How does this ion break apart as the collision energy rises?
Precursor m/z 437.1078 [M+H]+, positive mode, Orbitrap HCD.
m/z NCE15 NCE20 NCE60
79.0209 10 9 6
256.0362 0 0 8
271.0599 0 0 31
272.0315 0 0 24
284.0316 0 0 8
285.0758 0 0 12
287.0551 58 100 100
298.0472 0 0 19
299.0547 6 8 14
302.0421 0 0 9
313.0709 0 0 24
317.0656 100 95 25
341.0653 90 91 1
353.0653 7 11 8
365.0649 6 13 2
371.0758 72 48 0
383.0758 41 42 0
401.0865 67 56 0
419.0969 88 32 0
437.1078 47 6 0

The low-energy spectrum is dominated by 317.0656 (C16H13O7+), the high-energy spectrum by 287.0551 (C15H11O6+).
{"formula": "C20H20O11", "np_class": "Shikimates and Phenylpropanoids; Xanthones", "name": "7-O-Methylmangiferin", "smiles": "c1(=O)c2cc(OC)c(O)cc2oc2cc(O)c(C3OC(CO)C(O)C(O)C3O)c(O)c12"}
